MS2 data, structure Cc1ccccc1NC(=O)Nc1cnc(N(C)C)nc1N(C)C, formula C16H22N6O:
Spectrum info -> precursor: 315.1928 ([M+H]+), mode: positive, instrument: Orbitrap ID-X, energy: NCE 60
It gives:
Peak m/z = 57.0695 121.0279 137.0817 138.0657 138.0896 139.0973 151.0973 164.0688 164.0930 165.1005 167.1162 178.0720 180.1240 182.1397 193.0954 208.1189
rel. int. = 46 37 42 60 40 50 71 213 30 46 47 52 195 59 168 1000
assignment = - - [C6H9N4+] - [C6H10N4+] [C6H11N4+] [C7H11N4+] [C7H8N4O+] [C7H10N5+] [C7H11N5+] [C7H13N5+] [C7H8N5O+] [C8H14N5+] [C8H16N5+] [C8H11N5O+] [C9H14N5O+]
